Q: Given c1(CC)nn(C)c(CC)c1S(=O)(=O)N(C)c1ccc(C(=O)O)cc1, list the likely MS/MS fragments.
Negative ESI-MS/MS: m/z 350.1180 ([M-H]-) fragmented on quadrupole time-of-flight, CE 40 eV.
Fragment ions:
104.051; 6 [C7H6N-] | 105.059; 46 [C7H7N-] | 120.045; 9 [C7H6NO-] | 121.053; 8 | 135.092; 9 [C8H11N2-] | 137.108; 39 [C8H13N2-] | 149.048; 16 [C8H7NO2-] | 152.041; 4 | 163.033; 3 | 164.041; 3 | 167.064; 7 | 199.055; 5 [C8H11N2O2S-] | 201.071; 100 [C8H13N2O2S-] | 217.066; 2
